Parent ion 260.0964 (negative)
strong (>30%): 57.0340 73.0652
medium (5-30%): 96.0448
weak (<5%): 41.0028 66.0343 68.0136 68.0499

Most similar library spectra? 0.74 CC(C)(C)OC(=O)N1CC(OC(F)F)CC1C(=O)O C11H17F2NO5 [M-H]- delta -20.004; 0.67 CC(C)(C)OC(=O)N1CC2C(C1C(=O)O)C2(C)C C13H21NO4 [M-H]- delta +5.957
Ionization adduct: [M-H]-
Provide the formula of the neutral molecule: C11H19NO4S
Into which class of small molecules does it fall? Carboxylic acids and derivatives
Assigned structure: CC(C)(C)OC(=O)N1CSC(C)(C)C1C(=O)O
What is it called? (R)-3-(tert-Butoxycarbonyl)-5,5-dimethylthiazolidine-4-carboxylic acid
Instrument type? Orbitrap ID-X
Collision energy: 60% (normalized)
